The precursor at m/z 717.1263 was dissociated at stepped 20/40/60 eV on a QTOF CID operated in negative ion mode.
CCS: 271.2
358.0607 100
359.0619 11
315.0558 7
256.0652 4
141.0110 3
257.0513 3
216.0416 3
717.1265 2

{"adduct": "[2M-H]-", "formula": "C17H14ClN3O4", "precursor_ion": "C34H27Cl2N6O8-", "groups": "amide, benzene ring, aryl chloride", "smiles": "O=c1[nH]c(-c2cccc(NC(=O)COc3cccc(Cl)c3C)c2)no1", "name": "2-(3-chloro-2-methylphenoxy)-N-[3-(5-oxo-4,5-dihydro-1,2,4-oxadiazol-3-yl)phenyl]acetamide"}
